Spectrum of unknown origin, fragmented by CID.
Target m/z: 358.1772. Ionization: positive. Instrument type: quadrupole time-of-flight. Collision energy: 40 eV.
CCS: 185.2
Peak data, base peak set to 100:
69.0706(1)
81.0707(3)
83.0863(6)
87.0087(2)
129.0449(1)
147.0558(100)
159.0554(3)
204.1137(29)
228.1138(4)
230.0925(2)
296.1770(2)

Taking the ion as [M+H]+, the neutral mass is 358.1772 - 1.0073 = 357.1699 Da.
Of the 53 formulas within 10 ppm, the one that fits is C19H23N3O4 (+3.0 ppm, RDBE 10).
Interpretation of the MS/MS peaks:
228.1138 C13H14N3O+, loss of C6H10O3
204.1137 C11H14N3O+, loss of C8H10O3
159.0554 C9H7N2O+, loss of C10H17NO3
147.0558 C8H7N2O+, loss of C11H17NO3
83.0863 C6H11+, loss of C13H13N3O4
Solution: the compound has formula C19H23N3O4 and SMILES CCN(Cc1nc2ccccc2c(=O)[nH]1)C(=O)C(C(=O)O)C1CCCC1.
